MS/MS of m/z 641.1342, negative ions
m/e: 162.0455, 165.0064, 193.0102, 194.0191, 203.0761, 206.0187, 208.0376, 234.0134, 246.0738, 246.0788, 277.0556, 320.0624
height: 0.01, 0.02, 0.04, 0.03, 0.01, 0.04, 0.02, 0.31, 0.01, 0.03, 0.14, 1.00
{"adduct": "[2M-H]-", "neutral_mass": "321.0696", "formula": "C13H12FN5O2S", "fragments": "320.0624 C13H11FN5O2S-", "smiles": "O=C(CSc1nnc(-c2ccccc2F)[nH]1)N1CCNC1=O", "instrument": "Bruker timsTOF Pro 2", "collision_energy": "20/40/60 eV combined"}
